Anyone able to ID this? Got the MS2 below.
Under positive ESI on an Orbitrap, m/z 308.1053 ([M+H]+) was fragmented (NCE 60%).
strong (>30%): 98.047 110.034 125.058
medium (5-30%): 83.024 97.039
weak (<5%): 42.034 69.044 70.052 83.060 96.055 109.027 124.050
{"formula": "C14H17N3O3S", "smiles": "COc1ncc(NS(=O)(=O)c2c(C)cc(C)cc2C)cn1"}
